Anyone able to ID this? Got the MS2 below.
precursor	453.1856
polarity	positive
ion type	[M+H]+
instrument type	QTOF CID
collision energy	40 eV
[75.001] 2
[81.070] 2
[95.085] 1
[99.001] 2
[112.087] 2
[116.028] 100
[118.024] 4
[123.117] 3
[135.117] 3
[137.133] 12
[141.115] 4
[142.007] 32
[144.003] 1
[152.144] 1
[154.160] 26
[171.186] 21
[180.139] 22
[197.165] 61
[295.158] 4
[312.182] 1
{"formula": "C18H28N8O2S2", "smiles": "Cc1nnc(NC(=O)NCC2(C)CC(NC(=O)Nc3nnc(C)s3)CC(C)(C)C2)s1"}
